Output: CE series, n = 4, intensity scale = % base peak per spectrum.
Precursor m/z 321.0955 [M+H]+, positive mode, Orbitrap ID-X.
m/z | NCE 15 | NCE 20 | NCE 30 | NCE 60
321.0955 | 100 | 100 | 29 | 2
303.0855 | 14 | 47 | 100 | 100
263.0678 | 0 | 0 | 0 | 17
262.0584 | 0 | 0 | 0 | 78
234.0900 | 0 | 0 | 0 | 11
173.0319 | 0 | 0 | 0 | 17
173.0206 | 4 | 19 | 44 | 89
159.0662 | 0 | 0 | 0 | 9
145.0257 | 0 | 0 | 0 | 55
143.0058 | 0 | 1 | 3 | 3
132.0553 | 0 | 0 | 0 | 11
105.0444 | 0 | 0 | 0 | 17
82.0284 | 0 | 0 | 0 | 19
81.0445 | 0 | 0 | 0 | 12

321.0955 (C15H12F3N4O+) dominates at low energy and 303.0855 (C15H10F3N4+) at high energy.
What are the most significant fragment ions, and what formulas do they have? 303.0855 C15H10F3N4+, 234.0900 C14H10N4+, 173.0206 C8H4F3O+, 145.0257 C7H4F3+, 132.0553 C7H6N3+. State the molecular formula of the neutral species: C15H11F3N4O. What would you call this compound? N-{2-METHYL-[1,2,4]TRIAZOLO[1,5-A]PYRIDIN-8-YL}-3-(TRIFLUOROMETHYL)BENZAMIDE. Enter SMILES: Cc1nc2c(NC(=O)c3cccc(C(F)(F)F)c3)cccn2n1.
